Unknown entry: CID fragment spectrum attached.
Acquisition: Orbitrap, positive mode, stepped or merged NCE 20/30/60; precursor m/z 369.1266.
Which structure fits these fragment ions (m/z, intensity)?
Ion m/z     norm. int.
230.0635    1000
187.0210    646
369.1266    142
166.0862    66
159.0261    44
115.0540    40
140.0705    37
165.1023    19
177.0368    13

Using [M+H]+, the arithmetic 369.1266 - 1.0073 gives 368.1193 Da for M.
Formula: C20H20N2O3S, -0.4 ppm, RDBE 12 (one of 59 candidates at 5 ppm).
Assign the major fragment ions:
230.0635 C13H12NOS+, loss of C7H9NO2
187.0210 C11H7OS+, loss of C9H14N2O2
166.0862 C9H12NO2+, loss of C11H9NOS
159.0261 C10H7S+, loss of C10H14N2O3
140.0705 C7H10NO2+, loss of C13H11NOS
The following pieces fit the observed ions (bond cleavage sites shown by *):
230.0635 *CCNC(=O)c1ccc(-c2ccsc2)cc1
187.0210 *C(=O)c1ccc(-c2ccsc2)cc1
166.0862 *CCn1c(C)cc(OC)cc1=O
159.0261 *c1ccc(-c2ccsc2)cc1
Candidate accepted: COc1cc(C)n(CCNC(=O)c2ccc(-c3ccsc3)cc2)c(=O)c1, C20H20N2O3S.
